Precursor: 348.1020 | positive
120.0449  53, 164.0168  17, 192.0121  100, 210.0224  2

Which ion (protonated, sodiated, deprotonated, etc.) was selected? [M+H]+. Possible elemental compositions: C16H17N3O4S (+2.2 ppm), C18H19Cl2N3 (-2.5 ppm), C14H19F2N3OS2 (+2.8 ppm), C11H18ClN7O2S (+4.6 ppm), C12H10F5N7 (+8.5 ppm); 86 CHNOPSFCl formulas within 10 ppm. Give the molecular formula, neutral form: C16H17N3O4S. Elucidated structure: Cc1ccc(-c2nc(C(=O)N3CCC4NC(=O)OCC4C3)cs2)o1. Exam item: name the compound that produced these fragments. (4aS,8aS)-6-[2-(5-methylfuran-2-yl)-1,3-thiazole-4-carbonyl]-octahydro-1H-pyrido[4,3-d][1,3]oxazin-2-one. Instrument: Bruker timsTOF Pro 2. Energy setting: 40 eV. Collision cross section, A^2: 187.4.
